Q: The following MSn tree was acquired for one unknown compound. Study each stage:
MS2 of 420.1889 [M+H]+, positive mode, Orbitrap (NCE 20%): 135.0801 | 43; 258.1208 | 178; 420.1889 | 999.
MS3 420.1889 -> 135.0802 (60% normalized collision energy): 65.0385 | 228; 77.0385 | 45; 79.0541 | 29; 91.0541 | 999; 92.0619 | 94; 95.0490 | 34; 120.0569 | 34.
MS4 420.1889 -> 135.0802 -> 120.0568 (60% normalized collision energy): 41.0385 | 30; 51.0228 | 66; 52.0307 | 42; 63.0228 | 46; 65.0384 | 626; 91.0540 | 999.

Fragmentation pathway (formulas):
C22H25F3N3O2+ -(C13H14F3N3O)-> C9H11O+ -(CH3)-> C8H8O+
1. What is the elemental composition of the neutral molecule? C22H24F3N3O2
2. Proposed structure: COc1ccc(CC(=O)N2CCC3CN(c4ccc(C(F)(F)F)cn4)CC32)cc1C
